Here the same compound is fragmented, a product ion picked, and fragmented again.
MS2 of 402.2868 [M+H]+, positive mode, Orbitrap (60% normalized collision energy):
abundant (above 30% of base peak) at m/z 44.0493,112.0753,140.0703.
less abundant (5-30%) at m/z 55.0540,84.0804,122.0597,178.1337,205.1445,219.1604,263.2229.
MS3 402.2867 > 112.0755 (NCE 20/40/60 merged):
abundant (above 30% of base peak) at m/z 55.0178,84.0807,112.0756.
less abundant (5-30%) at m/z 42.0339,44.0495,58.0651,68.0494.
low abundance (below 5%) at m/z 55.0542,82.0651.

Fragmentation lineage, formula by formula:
C22H36N5O2+ -(C16H26N4O)-> C6H10NO+
FORMULA: C22H35N5O2
SMILES: Cc1cc(CN(CC(C)C)C(=O)C2CCN(C)C(=O)C2)nc(N2CCCCC2)n1
